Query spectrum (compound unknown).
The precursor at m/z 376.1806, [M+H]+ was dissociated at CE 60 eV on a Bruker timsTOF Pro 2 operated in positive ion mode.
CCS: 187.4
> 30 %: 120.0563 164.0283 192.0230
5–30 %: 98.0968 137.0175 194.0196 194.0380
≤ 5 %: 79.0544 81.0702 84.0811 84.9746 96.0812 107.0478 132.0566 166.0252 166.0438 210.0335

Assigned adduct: [M+H]+. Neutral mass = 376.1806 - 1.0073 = 375.1733 Da.
Accurate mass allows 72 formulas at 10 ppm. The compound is C18H25N5O2S (+1.1 ppm, 9 rings plus double bonds).
Fragment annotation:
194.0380 C8H8N3OS+, loss of C10H18N2O
192.0230 C8H6N3OS+, loss of C10H20N2O
164.0283 C7H6N3S+, loss of C11H20N2O2
137.0175 C6H5N2S+, loss of C12H21N3O2
98.0968 C6H12N+, loss of C12H14N4O2S
Substructures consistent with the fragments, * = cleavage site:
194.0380 *C(=O)c1csc(-c2cnn(C)c2)n1
192.0230 *C(=O)c1csc(-c2cnn(C)c2)n1
164.0283 *c1csc(-c2cnn(C)c2)n1
98.0968 *CC1CCCN(*)C1
Verdict: CC(C)C(=O)NCC1CCCN(C(=O)c2csc(-c3cnn(C)c3)n2)C1 (formula C18H25N5O2S).
